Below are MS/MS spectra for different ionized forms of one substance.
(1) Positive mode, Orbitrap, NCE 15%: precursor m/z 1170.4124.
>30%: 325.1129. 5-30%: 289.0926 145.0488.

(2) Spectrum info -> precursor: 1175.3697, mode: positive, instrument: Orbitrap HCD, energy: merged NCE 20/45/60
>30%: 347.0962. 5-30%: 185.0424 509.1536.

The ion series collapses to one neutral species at 1152.3786 from 1170.4124 as [M+NH4]+; 1152.3805 from 1175.3697 as [M+Na]+.
Q: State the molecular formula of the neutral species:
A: C42H72O36
Q: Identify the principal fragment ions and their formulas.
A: from the [M+NH4]+ precursor, 325.1129 C12H21O10+, 289.0926 C12H17O8+
Q: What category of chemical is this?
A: Organooxygen compounds
Q: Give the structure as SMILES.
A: OCC1OC(OC2(COC3(COC4(COC5(COC6(COC7(CO)OC(CO)C(O)C7O)OC(CO)C(O)C6O)OC(CO)C(O)C5O)OC(CO)C(O)C4O)OC(CO)C(O)C3O)OC(CO)C(O)C2O)C(O)C(O)C1O
Q: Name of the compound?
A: 1-Kestoheptaose
